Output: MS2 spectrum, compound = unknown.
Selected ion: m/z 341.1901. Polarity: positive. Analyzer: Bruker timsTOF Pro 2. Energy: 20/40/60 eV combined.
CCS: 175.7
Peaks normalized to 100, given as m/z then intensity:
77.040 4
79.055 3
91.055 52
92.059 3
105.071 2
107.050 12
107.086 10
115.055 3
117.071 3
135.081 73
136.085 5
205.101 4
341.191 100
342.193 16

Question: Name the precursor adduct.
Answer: [M+H]+
Question: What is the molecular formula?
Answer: C17H28N2O3S
Question: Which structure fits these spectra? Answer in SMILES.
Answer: CCOc1ccccc1CN1CCN(CCS(C)(=O)=O)C(C)C1
Question: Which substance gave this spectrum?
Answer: 4-[(2-ethoxyphenyl)methyl]-1-(2-methanesulfonylethyl)-2-methylpiperazine
